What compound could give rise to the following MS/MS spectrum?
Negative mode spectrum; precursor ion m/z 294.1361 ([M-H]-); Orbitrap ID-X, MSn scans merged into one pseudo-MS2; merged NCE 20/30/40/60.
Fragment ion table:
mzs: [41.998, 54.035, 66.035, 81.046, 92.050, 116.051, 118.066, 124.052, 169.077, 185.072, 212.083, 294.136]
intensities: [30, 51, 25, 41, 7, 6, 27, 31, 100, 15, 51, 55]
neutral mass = 295.1433
precursor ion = C16H16N5O-
fragments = 212.083 C12H10N3O-; 169.077 C11H9N2-; 124.052 C5H6N3O-; 81.046 C4H5N2-; 66.035 C4H4N-; 54.035 C3H4N-; 41.998 CNO-
diagnostic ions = 41.998 = cyanate
formula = C16H17N5O
rdbe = 11
groups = amide; benzene ring; pyrazole
smiles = Cn1nccc1C(=O)NCCc1cnn(-c2ccccc2)c1
